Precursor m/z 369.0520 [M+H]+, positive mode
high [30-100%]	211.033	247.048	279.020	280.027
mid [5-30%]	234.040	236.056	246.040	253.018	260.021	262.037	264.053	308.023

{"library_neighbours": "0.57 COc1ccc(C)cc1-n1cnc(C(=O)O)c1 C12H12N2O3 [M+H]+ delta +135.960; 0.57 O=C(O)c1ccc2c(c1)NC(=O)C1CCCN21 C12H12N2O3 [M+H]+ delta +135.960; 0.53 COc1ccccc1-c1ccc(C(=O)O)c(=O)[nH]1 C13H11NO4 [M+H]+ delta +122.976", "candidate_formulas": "C14H5F5N6O (+0.6 ppm), C16H11F3N2O3S (+1.3 ppm), C10H18F2O8S2 (+9.8 ppm); 183 CHNOPSFCl formulas within 10 ppm", "formula": "C16H11F3N2O3S", "fragments": "308.023 C14H7F3N2OS+, 247.048 C13H6F3N2+", "smiles": "COc1ccc(-c2cc(C(F)(F)F)c(C#N)c(SCC(=O)O)n2)cc1", "instrument": "Bruker timsTOF Pro 2", "collision_energy": "60 eV", "ccs": "179.4"}
